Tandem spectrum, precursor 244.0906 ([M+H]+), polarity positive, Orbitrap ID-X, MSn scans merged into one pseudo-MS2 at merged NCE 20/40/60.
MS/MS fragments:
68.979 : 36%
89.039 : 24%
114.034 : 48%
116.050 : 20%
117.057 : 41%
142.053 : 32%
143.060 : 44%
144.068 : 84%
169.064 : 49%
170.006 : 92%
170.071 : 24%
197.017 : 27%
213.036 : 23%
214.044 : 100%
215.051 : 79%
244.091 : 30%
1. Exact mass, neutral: 243.0830
2. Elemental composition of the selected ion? C13H14N3S+
3. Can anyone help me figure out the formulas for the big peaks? 215.051 C11H9N3S+; 214.044 C11H8N3S+; 213.036 C11H7N3S+; 197.017 C11H5N2S+; 170.006 C10H4NS+
4. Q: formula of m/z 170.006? C10H4NS+
5. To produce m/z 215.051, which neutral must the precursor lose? C2H5
6. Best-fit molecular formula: C13H13N3S
7. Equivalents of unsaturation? 9
8. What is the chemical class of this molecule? Quinolines and derivatives / Aminoquinolines and derivatives
9. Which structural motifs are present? benzene ring, pyridine, thiazole
10. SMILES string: CCCc1nc2c(N)nc3ccccc3c2s1
